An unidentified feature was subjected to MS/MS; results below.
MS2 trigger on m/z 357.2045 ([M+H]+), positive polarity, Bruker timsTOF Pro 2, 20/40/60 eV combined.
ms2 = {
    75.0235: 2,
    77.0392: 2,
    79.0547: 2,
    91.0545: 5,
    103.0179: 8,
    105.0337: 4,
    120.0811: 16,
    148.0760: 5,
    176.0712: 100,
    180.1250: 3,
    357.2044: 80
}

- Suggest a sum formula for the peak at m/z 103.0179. C7H3O+
- From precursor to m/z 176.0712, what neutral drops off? C8H15N5
- What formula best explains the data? C18H24N6O2
- Suggested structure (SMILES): CN(C)C(=O)c1ccc(C(=O)N2CCC(c3nc(N)n(C)n3)CC2)cc1
